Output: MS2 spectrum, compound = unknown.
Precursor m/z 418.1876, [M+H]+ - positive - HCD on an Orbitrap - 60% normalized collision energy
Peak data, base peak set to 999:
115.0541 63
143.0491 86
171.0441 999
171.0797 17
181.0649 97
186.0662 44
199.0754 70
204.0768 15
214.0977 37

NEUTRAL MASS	417.1801
PRECURSOR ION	C23H24N5O3+
FRAGMENTS	199.0754 C13H11O2+, 186.0662 C10H8N3O+, 181.0649 C13H9O+, 171.0441 C11H7O2+, 143.0491 C10H7O+, 115.0541 C9H7+
FORMULA	C23H23N5O3
RDBE	15
GROUPS	amide; benzene ring; pyrazole; pyrimidine
SMILES	CCOc1ccc2ccccc2c1C(=O)Nc1cc(C)nn1-c1nc(=O)cc(CC)[nH]1
